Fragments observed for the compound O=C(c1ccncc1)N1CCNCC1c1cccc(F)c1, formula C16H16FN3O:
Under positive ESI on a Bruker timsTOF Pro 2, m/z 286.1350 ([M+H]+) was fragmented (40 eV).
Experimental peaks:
                m/e  Relative intensity
            78.0345                  18
            79.0420                  19
            80.0503                 100
            94.0656                  12
           106.0295                  33
           109.0452                  14
           121.0767                  27
           135.0538                  17
           149.0717                  50
           179.0985                  35
           188.0883                  12
           202.0905                  22
Ion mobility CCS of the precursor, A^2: 170.5
